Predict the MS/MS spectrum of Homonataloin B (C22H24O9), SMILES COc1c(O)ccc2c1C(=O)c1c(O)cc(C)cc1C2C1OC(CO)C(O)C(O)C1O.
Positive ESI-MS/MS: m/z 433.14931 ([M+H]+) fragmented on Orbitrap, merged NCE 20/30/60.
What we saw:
Large, > 30 %: 256.07324 [C15H12O4+],271.09687 [C16H15O4+]
Medium, 5–30 %: 69.03330 [C4H5O+],85.02831 [C4H5O2+],210.06764 [C14H10O2+],227.07044 [C14H11O3+],238.06255 [C15H10O3+],241.04968 [C14H9O4+],403.10293 [C20H19O9+],433.14981 [C22H25O9+]
Small, ≤ 5 %: 97.02836 [C5H5O2+],127.03898 [C6H7O3+]
